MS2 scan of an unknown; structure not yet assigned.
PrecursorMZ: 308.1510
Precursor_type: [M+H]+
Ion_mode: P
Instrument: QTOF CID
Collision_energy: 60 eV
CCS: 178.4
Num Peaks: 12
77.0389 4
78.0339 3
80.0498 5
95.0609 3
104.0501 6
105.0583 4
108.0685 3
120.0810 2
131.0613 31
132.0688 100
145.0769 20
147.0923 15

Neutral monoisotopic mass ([M+H]+): 308.1510 - 1.0073 = 307.1437 Da
Q: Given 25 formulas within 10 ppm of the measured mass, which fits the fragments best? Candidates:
C17H17N5O +1.3 ppm, 100%
C14H18FN5O2 -2.4 ppm, 100%
C15H22N3O2P -4.0 ppm, 100%
C16H22ClN3O -4.6 ppm, 100%
Fragment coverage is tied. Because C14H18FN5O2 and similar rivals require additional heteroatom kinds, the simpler C17H17N5O is chosen (+1.3 ppm; RDBE 12).
The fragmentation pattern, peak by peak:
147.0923 C9H11N2+, loss of C8H7N3O
145.0769 C9H9N2+, loss of C8H9N3O
132.0688 C8H8N2+, loss of C9H10N3O
131.0613 C8H7N2+, loss of C9H11N3O
104.0501 C7H6N+, loss of C10H12N4O
Matched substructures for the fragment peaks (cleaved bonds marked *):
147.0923 *C(c1nccc(C)n1)C1CC1
145.0769 *C(c1nccc(C)n1)C1CC1
132.0688 *c1ccnc(C(*)C2CC2)n1
131.0613 *c1ccnc(C(*)C2CC2)n1
Our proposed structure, Cc1ccnc(C(NC(=O)Nc2ccc(C#N)cc2)C2CC2)n1, matches the formula C17H17N5O.
Remember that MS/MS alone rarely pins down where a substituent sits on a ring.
